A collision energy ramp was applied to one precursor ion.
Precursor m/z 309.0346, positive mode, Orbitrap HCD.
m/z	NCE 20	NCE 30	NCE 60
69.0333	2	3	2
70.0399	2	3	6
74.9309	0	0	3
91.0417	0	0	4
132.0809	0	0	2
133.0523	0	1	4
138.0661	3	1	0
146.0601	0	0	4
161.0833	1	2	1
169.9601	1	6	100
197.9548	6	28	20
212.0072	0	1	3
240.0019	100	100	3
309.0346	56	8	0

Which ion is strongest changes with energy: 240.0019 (C10H11BrNO+) at the low end, 169.9601 (C6H5BrN+) at the high end.
Adduct: [M+H]+
Fragments: 240.0019 C10H11BrNO+, 197.9548 C7H5BrNO+, 169.9601 C6H5BrN+
Formula: C12H13BrN4O
Smiles: CC(Cn1cncn1)C(=O)Nc1ccc(Br)cc1
